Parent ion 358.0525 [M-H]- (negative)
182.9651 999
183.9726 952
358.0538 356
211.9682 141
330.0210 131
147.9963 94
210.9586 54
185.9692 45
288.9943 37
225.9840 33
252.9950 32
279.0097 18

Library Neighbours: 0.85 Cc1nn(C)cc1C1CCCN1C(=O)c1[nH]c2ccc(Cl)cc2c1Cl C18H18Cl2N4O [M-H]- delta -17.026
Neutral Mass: 359.0592
Candidate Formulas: C18H15Cl2N3O (+1.6 ppm), C13H20ClF2NO2S2 (+1.6 ppm), C13H14F5NO3S (-4.7 ppm), C16H16F3NOS2 (-7.7 ppm); 125 CHNOPSFCl formulas within 10 ppm
Formula: C18H15Cl2N3O
Neutral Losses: C2H4 (ethylene) to 330.0210
Smiles: O=C(c1cc2c(Cl)c(Cl)ccc2[nH]1)N1CCCC1c1ccncc1
Name: 4,5-dichloro-2-[2-(pyridin-4-yl)pyrrolidine-1-carbonyl]-1H-indole
Instrument: Bruker timsTOF Pro 2
Collision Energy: 40 eV
Ccs: 184.2
